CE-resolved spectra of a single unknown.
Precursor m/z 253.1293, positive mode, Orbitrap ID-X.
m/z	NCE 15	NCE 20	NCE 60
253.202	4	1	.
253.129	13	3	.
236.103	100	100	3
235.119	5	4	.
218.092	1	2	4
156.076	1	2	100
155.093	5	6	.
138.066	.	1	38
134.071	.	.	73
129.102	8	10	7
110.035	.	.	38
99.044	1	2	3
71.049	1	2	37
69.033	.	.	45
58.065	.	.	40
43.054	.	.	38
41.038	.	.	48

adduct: [M+H]+
fragments: 236.103 C11H14N3O3+, 138.066 C6H8N3O+, 134.071 C7H8N3+, 110.035 C4H4N3O+, 71.049 C4H7O+, 69.033 C4H5O+, 58.065 C3H8N+, 43.054 C3H7+
formula: C11H16N4O3
smiles: CCn1cc(NC(=O)C2CCOC2)c(C(N)=O)n1
